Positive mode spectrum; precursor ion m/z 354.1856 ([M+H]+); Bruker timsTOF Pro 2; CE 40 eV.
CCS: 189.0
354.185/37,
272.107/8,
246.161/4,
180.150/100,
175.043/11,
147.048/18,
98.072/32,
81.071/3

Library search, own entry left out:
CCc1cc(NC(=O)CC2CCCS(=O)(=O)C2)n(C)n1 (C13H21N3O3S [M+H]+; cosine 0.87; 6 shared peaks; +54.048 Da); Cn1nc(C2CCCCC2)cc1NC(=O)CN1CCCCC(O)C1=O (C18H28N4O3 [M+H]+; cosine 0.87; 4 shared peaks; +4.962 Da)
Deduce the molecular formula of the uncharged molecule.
C17H27N3O3S
Deduce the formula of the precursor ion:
C17H28N3O3S+
Which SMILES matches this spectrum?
Cn1nc(C2CCCCC2)cc1NC(=O)CC1CCCS(=O)(=O)C1
